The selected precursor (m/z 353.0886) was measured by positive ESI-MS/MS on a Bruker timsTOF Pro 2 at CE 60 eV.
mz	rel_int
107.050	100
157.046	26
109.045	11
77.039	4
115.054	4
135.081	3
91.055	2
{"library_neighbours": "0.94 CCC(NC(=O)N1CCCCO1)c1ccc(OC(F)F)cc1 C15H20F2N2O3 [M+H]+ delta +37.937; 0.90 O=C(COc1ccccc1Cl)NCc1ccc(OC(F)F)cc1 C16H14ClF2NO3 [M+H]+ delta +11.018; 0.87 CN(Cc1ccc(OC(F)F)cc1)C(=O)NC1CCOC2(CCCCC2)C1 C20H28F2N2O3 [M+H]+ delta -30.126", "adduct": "[M+H]+", "candidate_formulas": "C18H16N4S2 (-0.9 ppm), C15H14F2N4O2S (+2.2 ppm), C12H20F4O3S2 (+6.6 ppm), C10H23ClFN2O4PS (+7.0 ppm), C10H17FN6O3S2 (+7.3 ppm); 127 CHNOPSFCl formulas within 10 ppm", "formula": "C15H14F2N4O2S", "smiles": "CCC(Nc1nnc(-c2ccon2)s1)c1ccc(OC(F)F)cc1"}
